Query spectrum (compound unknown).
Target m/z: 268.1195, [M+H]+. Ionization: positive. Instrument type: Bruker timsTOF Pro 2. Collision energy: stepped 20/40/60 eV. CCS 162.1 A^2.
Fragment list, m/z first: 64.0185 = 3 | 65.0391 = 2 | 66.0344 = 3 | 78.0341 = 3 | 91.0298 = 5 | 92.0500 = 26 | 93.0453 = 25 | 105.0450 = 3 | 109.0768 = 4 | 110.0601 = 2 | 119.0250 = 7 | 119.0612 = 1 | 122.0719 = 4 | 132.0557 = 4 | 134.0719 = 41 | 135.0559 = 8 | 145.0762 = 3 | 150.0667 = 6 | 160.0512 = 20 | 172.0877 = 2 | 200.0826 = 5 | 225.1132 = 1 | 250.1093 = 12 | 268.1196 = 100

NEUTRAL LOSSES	H2O (water) to 250.1093
FORMULA	C14H13N5O
SMILES	Cc1ccnc(NC(=O)c2ccc3nnc(C)n3c2)c1
NAME	3-methyl-N-(4-methylpyridin-2-yl)-[1,2,4]triazolo[4,3-a]pyridine-6-carboxamide
